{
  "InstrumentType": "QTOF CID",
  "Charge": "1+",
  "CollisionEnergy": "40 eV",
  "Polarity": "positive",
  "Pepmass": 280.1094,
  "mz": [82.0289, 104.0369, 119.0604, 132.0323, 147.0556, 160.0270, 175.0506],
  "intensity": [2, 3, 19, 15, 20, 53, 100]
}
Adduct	[M+H]+
Neutral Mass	279.1019
Candidate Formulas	C13H14FN3O3 (+0.7 ppm), C11H19FNO4P (-5.2 ppm), C8H17N5O4S (+7.2 ppm), C7H16F3N3O5 (-7.5 ppm); 26 CHNOPSFCl formulas within 10 ppm
Formula	C13H14FN3O3
Fragments	175.0506 C9H7N2O2+, 160.0270 C8H4N2O2+, 147.0556 C8H7N2O+, 132.0323 C7H4N2O+, 119.0604 C7H7N2+
Smiles	COc1cccc2c(C(=O)N3CC(F)(CO)C3)cnn12
